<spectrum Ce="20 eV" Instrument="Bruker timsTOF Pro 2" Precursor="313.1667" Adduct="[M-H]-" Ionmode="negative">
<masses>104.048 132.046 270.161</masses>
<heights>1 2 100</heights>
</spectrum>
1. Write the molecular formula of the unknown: C17H22N4O2
2. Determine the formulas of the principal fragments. 270.161 C16H20N3O-
3. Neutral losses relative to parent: CHNO (isocyanic acid) to 270.161
4. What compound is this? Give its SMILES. CC(C(=O)NC(C(N)=O)c1ccccc1)c1c(C)nn(C)c1C
